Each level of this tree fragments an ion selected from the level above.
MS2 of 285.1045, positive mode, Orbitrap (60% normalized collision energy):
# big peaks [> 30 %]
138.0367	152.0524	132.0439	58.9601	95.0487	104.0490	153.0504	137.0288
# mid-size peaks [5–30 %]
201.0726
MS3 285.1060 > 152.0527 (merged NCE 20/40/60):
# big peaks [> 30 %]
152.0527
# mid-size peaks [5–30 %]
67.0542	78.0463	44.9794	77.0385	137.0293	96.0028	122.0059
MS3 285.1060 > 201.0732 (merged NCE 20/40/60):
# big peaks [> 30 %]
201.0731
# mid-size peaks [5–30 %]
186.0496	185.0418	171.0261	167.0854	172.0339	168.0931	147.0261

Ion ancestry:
C16H17N2OS+ -(C8H7NO)-> C8H10NS+
Which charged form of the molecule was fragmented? [M+H-H2O]+. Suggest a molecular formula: C16H18N2O2S. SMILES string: CCc1ccc(C(C)=NNC(=O)C(O)c2ccccc2)s1.
